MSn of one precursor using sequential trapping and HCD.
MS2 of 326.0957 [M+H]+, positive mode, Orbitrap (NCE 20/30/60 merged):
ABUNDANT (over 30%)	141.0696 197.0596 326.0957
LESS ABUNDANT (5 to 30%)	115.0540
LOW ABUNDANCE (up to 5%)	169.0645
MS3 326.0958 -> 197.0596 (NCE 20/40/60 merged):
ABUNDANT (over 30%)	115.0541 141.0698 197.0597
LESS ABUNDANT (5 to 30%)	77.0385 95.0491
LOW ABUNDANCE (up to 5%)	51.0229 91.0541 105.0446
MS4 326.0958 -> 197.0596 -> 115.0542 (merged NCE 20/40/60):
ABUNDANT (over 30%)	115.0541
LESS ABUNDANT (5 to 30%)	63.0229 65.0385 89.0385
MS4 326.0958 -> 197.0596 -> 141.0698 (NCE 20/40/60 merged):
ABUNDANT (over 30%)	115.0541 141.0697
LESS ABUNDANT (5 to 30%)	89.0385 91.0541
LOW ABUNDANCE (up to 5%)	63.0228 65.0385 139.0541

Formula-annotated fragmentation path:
C17H16N3O2S+ -(C4H7N3S)-> C13H9O2+ -(C2O2)-> C11H9+
1. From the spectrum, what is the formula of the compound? C17H15N3O2S
2. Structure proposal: CCc1nnc(NC(=O)c2ccc(Oc3ccccc3)cc2)s1
